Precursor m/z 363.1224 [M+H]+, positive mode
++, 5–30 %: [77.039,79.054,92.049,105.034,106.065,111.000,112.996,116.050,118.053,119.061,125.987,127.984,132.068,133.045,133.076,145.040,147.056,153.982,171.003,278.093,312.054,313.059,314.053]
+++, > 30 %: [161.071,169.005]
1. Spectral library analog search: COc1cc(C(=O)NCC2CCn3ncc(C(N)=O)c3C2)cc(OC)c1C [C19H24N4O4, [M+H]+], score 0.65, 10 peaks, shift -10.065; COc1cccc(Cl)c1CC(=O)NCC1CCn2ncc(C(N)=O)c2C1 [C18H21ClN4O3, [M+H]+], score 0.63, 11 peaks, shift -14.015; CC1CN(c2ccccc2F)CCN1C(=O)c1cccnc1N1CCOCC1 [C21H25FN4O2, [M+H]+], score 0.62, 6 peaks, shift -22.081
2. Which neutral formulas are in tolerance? C20H20F2O2S (-0.2 ppm), C17H19ClN4O3 (+1.5 ppm), C16H23ClO7 (+5.2 ppm), C11H19F4N4O3P (+5.6 ppm), C18H22N2O2S2 (+7.9 ppm); 116 CHNOPSFCl formulas within 10 ppm
3. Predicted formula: C17H19ClN4O3
4. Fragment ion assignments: 169.005 C8H6ClO2+; 161.071 C9H9N2O+; 106.065 C7H8N+
5. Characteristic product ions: 77.039 = phenyl
6. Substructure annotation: amide, methoxy, benzene ring, pyrazole, aryl chloride
7. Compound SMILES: COc1cc(Cl)ccc1C(=O)NCC1CCn2ncc(C(N)=O)c2C1
8. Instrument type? Bruker timsTOF Pro 2
9. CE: 60 eV
10. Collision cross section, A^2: 181.5
